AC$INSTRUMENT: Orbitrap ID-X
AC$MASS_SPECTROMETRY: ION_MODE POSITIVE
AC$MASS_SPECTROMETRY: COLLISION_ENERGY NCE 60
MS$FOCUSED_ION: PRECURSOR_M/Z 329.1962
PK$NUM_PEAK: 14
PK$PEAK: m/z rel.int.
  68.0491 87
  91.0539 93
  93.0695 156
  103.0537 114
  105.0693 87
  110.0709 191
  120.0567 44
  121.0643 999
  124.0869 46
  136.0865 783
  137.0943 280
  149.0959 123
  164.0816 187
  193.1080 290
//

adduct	[M+H]+
formula	C18H24N4O2
smiles	C1Cc2nc(C)nn2CC1C(=O)NCCc1ccccc1OCC
